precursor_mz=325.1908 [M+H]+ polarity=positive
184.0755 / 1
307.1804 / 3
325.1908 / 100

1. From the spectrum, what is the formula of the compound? C20H24N2O2
2. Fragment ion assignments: 307.1804 C20H23N2O+
3. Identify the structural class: Alkaloids and derivatives > Cinchona alkaloids
4. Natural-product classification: Alkaloids > Tryptophan alkaloids
5. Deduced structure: C=CC1CN2CCC1CC2C(O)c1ccnc2ccc(OC)cc12
6. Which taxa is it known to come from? Cinchona calisaya, Cinchona pubescens, Cinchona officinalis, Ciliosemina pedunculata and 1 more
7. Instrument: Orbitrap ID-X
8. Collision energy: 20% (normalized)
